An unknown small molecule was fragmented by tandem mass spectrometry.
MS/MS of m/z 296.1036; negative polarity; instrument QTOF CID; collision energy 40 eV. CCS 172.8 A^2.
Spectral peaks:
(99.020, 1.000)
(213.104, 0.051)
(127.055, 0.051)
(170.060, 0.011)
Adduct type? [M-H]-
State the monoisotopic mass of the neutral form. 297.1113
Assign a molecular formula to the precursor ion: C16H14N3O3-
Assign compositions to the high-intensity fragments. 213.104 C13H13N2O-, 127.055 C10H7-, 99.020 C3H3N2O2-
The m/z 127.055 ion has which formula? C10H7-
Proposed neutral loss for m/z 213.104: C3HNO2
Which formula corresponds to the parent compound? C16H15N3O3
What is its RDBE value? 11
Which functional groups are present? amide; imide; urea; benzene ring
Compound: N-[2-(2,5-dioxoimidazolidin-1-yl)ethyl]naphthalene-2-carboxamide
Inferred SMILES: c1cc(C(=O)NCCN2C(=O)CNC2=O)cc2ccccc12
